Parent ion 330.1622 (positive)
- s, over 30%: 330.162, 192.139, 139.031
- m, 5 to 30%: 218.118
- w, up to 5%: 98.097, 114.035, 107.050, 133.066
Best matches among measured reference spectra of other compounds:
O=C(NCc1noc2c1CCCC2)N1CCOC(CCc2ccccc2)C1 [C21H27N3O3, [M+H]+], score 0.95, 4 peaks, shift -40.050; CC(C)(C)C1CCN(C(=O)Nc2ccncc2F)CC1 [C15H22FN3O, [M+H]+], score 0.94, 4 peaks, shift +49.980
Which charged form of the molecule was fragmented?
[M+H]+
Which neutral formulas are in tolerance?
C17H25ClFNO2 (-2.6 ppm), C18H20FN3O2 (+2.9 ppm), C10H24FN5O4S (+4.9 ppm); 41 CHNOPSFCl formulas within 10 ppm
Which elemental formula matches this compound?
C18H20FN3O2
Ion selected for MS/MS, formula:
C18H21FN3O2+
Fragment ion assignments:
218.118 C13H16NO2+; 192.139 C12H18NO+; 139.031 C6H4FN2O+; 98.097 C6H12N+
Enter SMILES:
O=C(Nc1ccncc1F)N1CCC(COc2ccccc2)CC1
Instrument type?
Bruker timsTOF Pro 2
CE:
20 eV
Collision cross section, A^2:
187.1
